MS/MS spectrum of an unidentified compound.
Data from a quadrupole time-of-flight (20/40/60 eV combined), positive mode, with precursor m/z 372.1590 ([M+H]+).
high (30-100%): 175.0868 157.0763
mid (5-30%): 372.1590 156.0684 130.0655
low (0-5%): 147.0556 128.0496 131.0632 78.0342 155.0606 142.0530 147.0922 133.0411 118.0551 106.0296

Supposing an [M+H]+ ion, M works out to 372.1590 - 1.0073 = 371.1517 Da.
Formula: C19H22ClN5O, +1.2 ppm, RDBE 11 (one of 76 candidates at 10 ppm).
Proposed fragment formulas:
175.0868 C10H11N2O+, loss of C9H12ClN3
157.0763 C10H9N2+, loss of C9H14ClN3O
156.0684 C10H8N2+, loss of C9H15ClN3O
147.0556 C8H7N2O+, loss of C11H16ClN3
130.0655 C9H8N+, loss of C10H15ClN4O
The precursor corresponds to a C19H22ClN5O species with structure O=C(c1cccnc1N1CCCC1)N1CCN(c2ccncc2Cl)CC1.
